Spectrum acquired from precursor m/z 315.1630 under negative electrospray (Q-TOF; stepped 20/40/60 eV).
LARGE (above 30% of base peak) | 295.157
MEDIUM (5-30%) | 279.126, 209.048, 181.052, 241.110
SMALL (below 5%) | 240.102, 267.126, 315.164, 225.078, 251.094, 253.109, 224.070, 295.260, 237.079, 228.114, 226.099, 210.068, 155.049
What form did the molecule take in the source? [M-H]-. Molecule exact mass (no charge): 316.1699. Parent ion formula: C17H20FN4O-. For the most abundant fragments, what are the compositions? 295.157 C17H19N4O-, 279.126 C16H15N4O-, 209.048 C11H5N4O-. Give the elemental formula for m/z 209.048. C11H5N4O-. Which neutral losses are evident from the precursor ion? FH (hydrogen fluoride) to 295.157. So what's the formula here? C17H21FN4O. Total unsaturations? 9. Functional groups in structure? amide, aniline nitrogen, benzene ring, pyrrolidine, pyrazole, aryl fluoride. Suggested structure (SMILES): Fc1cccc(N2CCCC2)c1NC(=O)c1cc(C(C)C)[nH]n1.
